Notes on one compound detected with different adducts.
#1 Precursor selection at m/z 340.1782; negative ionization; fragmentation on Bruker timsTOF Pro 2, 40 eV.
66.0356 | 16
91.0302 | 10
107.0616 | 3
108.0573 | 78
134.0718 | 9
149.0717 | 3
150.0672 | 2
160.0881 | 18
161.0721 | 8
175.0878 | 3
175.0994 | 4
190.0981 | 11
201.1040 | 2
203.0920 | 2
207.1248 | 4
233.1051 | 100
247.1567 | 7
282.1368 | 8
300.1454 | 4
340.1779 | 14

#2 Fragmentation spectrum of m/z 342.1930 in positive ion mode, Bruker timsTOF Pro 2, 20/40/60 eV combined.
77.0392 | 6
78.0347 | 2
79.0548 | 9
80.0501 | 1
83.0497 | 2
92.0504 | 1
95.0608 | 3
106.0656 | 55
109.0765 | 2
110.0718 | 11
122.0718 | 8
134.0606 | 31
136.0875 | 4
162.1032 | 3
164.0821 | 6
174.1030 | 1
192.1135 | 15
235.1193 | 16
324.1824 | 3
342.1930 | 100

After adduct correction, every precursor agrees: 341.1855 from 340.1782 as [M-H]-; 341.1857 from 342.1930 as [M+H]+.
- MolecularFormula: C18H23N5O2
- Product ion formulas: from the [M-H]- precursor, 233.1051 C11H13N4O2-, 190.0981 C10H12N3O-, 160.0881 C9H10N3-, 108.0573 C5H6N3-, 66.0356 C4H4N-
- Which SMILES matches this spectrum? Cc1nccc(NC2COCCC2NC(=O)c2cccn2C2CC2)n1
